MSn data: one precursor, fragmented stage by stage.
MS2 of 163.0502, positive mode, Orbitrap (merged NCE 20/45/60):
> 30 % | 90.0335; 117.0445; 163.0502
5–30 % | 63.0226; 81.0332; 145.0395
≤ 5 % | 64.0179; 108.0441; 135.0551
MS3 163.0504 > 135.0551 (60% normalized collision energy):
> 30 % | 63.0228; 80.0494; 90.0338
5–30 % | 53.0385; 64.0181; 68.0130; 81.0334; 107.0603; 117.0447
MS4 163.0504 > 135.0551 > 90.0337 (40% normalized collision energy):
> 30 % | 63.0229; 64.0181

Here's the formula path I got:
C8H7N2O2+ -(CO)-> C7H7N2O+ -(CH3NO)-> C6H4N+
ADDUCT: [M+H]+
FORMULA: C8H6N2O2
NAME: 1H-Indazole-7-carboxylic acid
SMILES: O=C(O)c1cccc2cn[nH]c12
